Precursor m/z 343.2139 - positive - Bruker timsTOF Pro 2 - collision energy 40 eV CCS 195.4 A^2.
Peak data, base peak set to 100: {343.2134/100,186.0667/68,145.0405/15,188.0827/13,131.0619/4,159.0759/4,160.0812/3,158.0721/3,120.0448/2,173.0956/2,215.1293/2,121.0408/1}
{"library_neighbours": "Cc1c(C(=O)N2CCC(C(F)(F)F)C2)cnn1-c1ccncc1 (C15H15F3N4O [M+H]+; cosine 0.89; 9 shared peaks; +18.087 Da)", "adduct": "[M+H]+", "formula": "C19H26N4O2", "fragments": "188.0827 C10H10N3O+; 186.0667 C10H8N3O+; 145.0405 C8H5N2O+", "groups": "amide; pyridine; pyrazole", "smiles": "Cc1c(C(=O)N2CCOC(C(C)(C)C)CC2)cnn1-c1ccncc1"}
